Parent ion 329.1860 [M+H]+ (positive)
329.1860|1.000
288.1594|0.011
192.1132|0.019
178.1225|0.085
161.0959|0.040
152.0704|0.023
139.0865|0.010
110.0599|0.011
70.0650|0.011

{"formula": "C19H24N2O3", "fragments": "178.1225 C11H16NO+; 161.0959 C11H13O+", "groups": "amide; methoxy; benzene ring; pyrrolidine", "smiles": "C1CN(C(=O)CCc2c(C)noc2C)CC1c1ccc(OC)cc1", "instrument": "Orbitrap ID-X", "collision_energy": "15% (normalized)"}
